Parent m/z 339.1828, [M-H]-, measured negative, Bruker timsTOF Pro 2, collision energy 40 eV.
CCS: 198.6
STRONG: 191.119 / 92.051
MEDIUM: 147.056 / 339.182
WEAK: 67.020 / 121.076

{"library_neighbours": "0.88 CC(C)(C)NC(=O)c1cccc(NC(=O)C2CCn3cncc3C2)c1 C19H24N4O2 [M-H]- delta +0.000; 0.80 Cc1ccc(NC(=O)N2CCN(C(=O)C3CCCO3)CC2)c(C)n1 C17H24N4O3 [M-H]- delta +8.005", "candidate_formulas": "C19H24N4O2 (+0.4 ppm), C11H28N6O4S (+2.4 ppm), C13H30Cl2N6 (-2.4 ppm); 36 CHNOPSFCl formulas within 10 ppm", "formula": "C19H24N4O2", "groups": "amide; benzene ring; imidazole", "name": "N-{4-[(butan-2-yl)carbamoyl]phenyl}-5H,6H,7H,8H-imidazo[1,5-a]pyridine-7-carboxamide", "smiles": "CCC(C)NC(=O)c1ccc(NC(=O)C2CCn3cncc3C2)cc1"}
